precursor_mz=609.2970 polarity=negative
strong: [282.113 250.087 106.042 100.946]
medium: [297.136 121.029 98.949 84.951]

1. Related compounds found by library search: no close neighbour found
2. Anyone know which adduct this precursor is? [M-H]-
3. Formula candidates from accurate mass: C37H42N2O6 (0.0 ppm), C24H41F3N8O7 (-1.2 ppm), C33H46F3O5P (+1.3 ppm), C43H43FS (-4.4 ppm), C21H49Cl2FN10O3S (-4.6 ppm); 252 CHNOPSFCl formulas within 5 ppm
4. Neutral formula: C37H42N2O6
5. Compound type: Organoheterocyclic compounds > Isoquinolines and derivatives > Benzylisoquinolines
6. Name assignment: Liensinine
7. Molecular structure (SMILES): COc1cc2c(cc1OC)C(Cc1ccc(O)c(Oc3cc4c(cc3OC)CCN(C)C4Cc3ccc(O)cc3)c1)N(C)CC2
8. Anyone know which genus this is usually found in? Nelumbo
9. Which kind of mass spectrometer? Orbitrap ID-X
10. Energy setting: NCE 45
